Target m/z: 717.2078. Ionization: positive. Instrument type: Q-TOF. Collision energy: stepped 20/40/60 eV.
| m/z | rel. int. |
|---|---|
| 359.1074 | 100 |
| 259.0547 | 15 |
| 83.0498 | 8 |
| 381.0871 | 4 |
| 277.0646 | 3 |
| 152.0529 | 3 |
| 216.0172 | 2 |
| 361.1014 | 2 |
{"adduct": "[2M+H]+", "formula": "C15H19FN2O5S", "fragments": "359.1074 C15H20FN2O5S+; 259.0547 C10H12FN2O3S+; 83.0498 C5H7O+", "smiles": "c1c(S(=O)(=O)N2CCOCC23CCOC3)ccc(F)c1NC(C)=O"}
